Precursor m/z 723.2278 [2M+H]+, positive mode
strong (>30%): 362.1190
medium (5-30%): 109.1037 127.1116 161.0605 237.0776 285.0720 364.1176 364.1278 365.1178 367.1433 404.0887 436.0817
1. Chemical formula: C16H24ClNO4S
2. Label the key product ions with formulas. 362.1190 C16H25ClNO4S+, 127.1116 C8H15O+
3. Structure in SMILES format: COc1cc(C)c(S(=O)(=O)NC2CCOC(C(C)C)C2)cc1Cl
4. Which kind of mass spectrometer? Bruker timsTOF Pro 2
5. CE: stepped 20/40/60 eV
6. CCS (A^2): 243.1
